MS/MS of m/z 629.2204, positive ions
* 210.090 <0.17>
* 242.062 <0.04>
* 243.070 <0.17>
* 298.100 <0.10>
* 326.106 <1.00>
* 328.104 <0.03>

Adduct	[2M+Na]+
Formula	C14H17N5OS
Fragments	243.070 C12H11N4S+, 242.062 C12H13NNaOS+, 210.090 C12H13NNaO+
Rdbe	9
Groups	lactam; thioether; benzene ring
Smiles	Cc1ccc(N2CCCC(Sc3nnnn3C)C2=O)cc1
Name	3-[(1-methyl-1H-1,2,3,4-tetrazol-5-yl)sulfanyl]-1-(4-methylphenyl)piperidin-2-one
Instrument	Bruker timsTOF Pro 2
Collision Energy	20/40/60 eV combined
Ccs	238.9
